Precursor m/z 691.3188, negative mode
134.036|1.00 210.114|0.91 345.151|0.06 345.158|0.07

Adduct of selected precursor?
[2M-H]-
Composition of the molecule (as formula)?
C17H22N4O4
Which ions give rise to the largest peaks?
210.114 C11H16NO3-, 134.036 C6H4N3O-
Structure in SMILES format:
O=C(O)CCC1CCCN(C(=O)CCn2nc3ccccn3c2=O)C1
Instrument:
Bruker timsTOF Pro 2
Collision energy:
60 eV
CCS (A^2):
247.4
